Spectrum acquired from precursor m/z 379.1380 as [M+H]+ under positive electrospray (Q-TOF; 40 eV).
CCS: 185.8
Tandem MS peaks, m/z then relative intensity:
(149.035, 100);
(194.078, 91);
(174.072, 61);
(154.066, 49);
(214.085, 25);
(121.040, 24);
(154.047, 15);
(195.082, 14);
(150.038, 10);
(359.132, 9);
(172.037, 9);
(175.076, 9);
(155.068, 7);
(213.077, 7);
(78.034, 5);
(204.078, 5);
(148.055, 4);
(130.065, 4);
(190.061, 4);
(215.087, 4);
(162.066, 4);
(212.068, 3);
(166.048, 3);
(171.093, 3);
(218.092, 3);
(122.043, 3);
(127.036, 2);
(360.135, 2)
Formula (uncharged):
C18H17F3N4O2
Identify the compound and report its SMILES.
c1(C(N)=O)ccc(C(=O)NC2CCN(c3ccccc3C(F)(F)F)C2)cn1
